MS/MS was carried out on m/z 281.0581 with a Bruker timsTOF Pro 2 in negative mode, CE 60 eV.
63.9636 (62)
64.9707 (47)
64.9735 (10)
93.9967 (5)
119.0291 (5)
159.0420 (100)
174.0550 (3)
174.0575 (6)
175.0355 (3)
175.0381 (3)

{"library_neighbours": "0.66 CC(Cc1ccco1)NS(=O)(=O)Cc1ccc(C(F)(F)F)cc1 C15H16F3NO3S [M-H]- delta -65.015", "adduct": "[M-H]-", "neutral_mass": "282.0650", "formula": "C10H13F3N2O2S", "groups": "primary amine; sulfonamide; benzene ring; trifluoromethyl", "smiles": "Cc1ccc(S(=O)(=O)NCCN)cc1C(F)(F)F"}
